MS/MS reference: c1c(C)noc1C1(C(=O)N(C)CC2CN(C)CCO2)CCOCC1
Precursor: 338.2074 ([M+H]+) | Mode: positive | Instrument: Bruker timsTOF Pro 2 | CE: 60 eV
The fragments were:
{"mz": [82.0290, 136.0761, 108.0811, 95.0496, 114.0918, 94.0654, 80.0501, 83.0495, 79.0543, 112.0760, 77.0389, 93.0576],
 "y": [1.00, 0.45, 0.18, 0.14, 0.13, 0.09, 0.09, 0.07, 0.06, 0.06, 0.06, 0.05]}
Ion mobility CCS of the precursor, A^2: 179.4
